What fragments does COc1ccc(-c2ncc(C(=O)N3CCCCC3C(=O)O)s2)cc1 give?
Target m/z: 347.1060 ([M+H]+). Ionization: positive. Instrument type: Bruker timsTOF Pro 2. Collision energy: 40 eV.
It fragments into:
dominant (> 30 %) at m/z 84.081 [C5H10N+],134.060,136.077,151.022,192.048 [C10H10NOS+],236.038,303.117 [C16H19N2O2S+],347.106 [C17H19N2O4S+].
intermediate (5–30 %) at m/z 108.045 [C6H6NO+],128.071 [C6H10NO2+],177.025 [C9H7NOS+],190.033 [C10H8NOS+],218.027 [C11H8NO2S+],220.043 [C11H10NO2S+],319.112 [C16H19N2O3S+].
CCS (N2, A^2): 184.4
